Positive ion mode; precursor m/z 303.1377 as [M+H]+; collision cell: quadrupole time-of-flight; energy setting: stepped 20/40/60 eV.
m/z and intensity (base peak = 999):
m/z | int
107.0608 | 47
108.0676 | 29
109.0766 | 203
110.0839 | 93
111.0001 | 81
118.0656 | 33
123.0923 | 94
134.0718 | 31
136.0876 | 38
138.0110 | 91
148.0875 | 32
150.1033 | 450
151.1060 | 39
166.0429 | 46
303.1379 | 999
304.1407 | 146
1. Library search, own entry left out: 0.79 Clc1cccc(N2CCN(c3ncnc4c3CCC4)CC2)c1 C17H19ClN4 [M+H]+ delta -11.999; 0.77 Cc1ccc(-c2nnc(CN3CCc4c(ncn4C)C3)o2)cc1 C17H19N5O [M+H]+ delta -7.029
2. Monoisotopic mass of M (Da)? 302.1298
3. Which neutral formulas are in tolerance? C13H22N2O4S (+1.3 ppm), C16H19ClN4 (+2.0 ppm), C8H17F3N6O3 (-3.3 ppm), C15H24Cl2N2 (-4.1 ppm), C17H14N6 (+8.0 ppm); 41 CHNOPSFCl formulas within 10 ppm
4. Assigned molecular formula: C16H19ClN4
5. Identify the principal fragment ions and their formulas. 166.0429 C9H9ClN+, 150.1033 C8H12N3+, 138.0110 C7H5ClN+, 136.0876 C7H10N3+, 118.0656 C8H8N+, 111.0001 C6H4Cl+, 109.0766 C6H9N2+, 107.0608 C6H7N2+
6. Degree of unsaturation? 9
7. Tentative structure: Cc1cnc(C)c(N2CCN(c3cccc(Cl)c3)CC2)n1
8. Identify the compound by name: 3-[4-(3-chlorophenyl)piperazin-1-yl]-2,5-dimethylpyrazine
